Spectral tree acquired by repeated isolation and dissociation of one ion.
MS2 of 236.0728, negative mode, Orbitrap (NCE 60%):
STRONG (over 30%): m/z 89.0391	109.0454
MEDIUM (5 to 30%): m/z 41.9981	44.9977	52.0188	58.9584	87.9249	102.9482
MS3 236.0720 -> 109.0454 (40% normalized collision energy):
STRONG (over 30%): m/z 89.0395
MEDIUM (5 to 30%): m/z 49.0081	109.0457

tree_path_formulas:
C12H11FNO3- -(C5H5NO3)-> C7H6F-
What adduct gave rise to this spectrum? [M-H]-
Neutral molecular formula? C12H12FNO3
Proposed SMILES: Cc1cc(F)cc(C(=O)NC2(C(=O)O)CC2)c1
